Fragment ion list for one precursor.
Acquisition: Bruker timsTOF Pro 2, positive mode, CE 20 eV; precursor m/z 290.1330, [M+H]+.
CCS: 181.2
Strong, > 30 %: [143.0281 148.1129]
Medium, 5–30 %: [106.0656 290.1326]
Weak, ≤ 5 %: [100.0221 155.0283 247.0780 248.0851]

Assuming [M+H]+, subtracting the adduct gives 290.1330 - 1.0073 = 289.1257 Da for the neutral.
10 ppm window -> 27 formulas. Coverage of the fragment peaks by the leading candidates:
C15H19N3OS +2.9 ppm, 100%
C12H17F2N3O3 +6.7 ppm, 100%
C8H16FN9S +8.2 ppm, 100%
Peak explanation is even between C15H19N3OS and C12H17F2N3O3. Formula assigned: C15H19N3OS (+2.9 ppm, RDBE 8).
MS2 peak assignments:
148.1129 C10H14N+, loss of C5H6N2OS
143.0281 C5H7N2OS+, loss of C10H13N
106.0656 C7H8N+, loss of C8H12N2OS
Which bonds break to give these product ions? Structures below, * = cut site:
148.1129 *Cc1ccc(NCCC)cc1
143.0281 *NC(=O)c1scnc1C
The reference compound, CCCNc1ccc(CNC(=O)c2scnc2C)cc1, has the formula C15H19N3OS.
